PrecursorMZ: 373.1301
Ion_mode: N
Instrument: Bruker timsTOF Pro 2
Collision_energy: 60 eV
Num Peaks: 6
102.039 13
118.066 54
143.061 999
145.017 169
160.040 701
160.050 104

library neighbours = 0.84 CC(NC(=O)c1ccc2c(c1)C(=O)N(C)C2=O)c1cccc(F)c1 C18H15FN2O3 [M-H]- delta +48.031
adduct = [M-H]-
formula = C21H18N4O3
fragments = 160.040 C9H6NO2-, 143.061 C9H7N2-, 118.066 C8H8N-
smiles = CC(NC(=O)c1ccc2c(c1)C(=O)N(C)C2=O)c1ccc(-n2ccnc2)cc1
